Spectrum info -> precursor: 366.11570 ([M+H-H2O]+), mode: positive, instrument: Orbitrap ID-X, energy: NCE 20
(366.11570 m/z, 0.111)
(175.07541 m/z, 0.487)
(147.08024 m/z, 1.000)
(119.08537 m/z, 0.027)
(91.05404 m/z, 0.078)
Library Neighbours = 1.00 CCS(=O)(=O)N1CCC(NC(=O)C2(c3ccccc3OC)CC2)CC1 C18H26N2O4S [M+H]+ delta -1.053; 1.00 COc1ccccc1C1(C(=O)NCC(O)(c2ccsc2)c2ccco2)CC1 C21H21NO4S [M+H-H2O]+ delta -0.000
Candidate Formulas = C21H21NO4S (-0.4 ppm), C14H16ClF2N9 (+1.2 ppm), C13H20ClF6N3O (-2.4 ppm), C12H21N3O11 (+3.6 ppm); 62 CHNOPSFCl formulas within 5 ppm
Formula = C21H21NO4S
Fragments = 175.07541 C11H11O2+, 147.08024 C10H11O+, 91.05404 C7H7+
Rdbe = 12
Smiles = COc1ccccc1C1(C(=O)NCC(O)(c2ccoc2)c2cccs2)CC1
